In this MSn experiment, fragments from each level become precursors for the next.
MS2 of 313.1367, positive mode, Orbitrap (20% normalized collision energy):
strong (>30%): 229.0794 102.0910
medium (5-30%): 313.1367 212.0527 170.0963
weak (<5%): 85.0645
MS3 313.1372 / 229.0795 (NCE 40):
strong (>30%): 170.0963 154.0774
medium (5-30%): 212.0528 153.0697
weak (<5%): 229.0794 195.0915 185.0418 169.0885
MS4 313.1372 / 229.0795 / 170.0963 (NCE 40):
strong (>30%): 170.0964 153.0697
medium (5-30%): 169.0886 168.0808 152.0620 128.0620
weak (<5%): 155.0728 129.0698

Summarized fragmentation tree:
C18H21N2OS+, minus C5H8O gives C13H13N2S+, minus CHNS gives C12H12N+
adduct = [M+H]+
formula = C18H20N2OS
smiles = CC(C)CC(=O)NC(=S)Nc1ccc2c3c(cccc13)CC2
